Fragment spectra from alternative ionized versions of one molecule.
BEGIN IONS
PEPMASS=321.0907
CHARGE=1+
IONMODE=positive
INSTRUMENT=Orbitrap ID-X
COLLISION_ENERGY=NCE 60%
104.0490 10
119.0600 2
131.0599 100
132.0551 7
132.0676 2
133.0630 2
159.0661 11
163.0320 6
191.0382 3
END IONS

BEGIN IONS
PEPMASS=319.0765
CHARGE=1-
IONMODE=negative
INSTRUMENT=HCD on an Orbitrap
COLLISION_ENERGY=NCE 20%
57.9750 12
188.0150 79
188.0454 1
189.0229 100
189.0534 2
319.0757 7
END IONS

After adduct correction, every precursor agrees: 320.0834 from 321.0907 as [M+H]+, 320.0838 from 319.0765 as [M-H]-.
Q: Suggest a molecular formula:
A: C16H12N6S
Q: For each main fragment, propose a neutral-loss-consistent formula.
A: from the [M+H]+ precursor, 191.0382 C8H7N4S+; 163.0320 C8H7N2S+; 159.0661 C8H7N4+; 131.0599 C8H7N2+
Q: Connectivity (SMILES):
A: c1ccc2[nH]c(CSc3n[nH]c4nc5ccccc5n34)nc2c1
